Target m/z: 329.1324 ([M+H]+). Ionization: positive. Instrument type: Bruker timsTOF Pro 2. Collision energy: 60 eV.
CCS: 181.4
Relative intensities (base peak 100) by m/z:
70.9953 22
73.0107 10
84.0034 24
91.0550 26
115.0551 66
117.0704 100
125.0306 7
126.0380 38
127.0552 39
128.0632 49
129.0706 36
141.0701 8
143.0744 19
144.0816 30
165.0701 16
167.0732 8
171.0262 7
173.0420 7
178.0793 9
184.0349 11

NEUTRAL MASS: 328.1245
PRECURSOR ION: C18H21N2O2S+
FRAGMENTS: 144.0816 C10H10N+; 129.0706 C10H9+; 128.0632 C10H8+; 127.0552 C10H7+; 126.0380 C6H8NS+; 117.0704 C9H9+; 115.0551 C9H7+; 91.0550 C7H7+
DIAGNOSTIC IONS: 91.0550 = benzyl/tropylium
FORMULA: C18H20N2O2S
RDBE: 10
GROUPS: amide, methoxy, benzene ring, thiazole
SMILES: COC(C)c1nc(C)c(C(=O)NC2C3Cc4ccccc4C32)s1
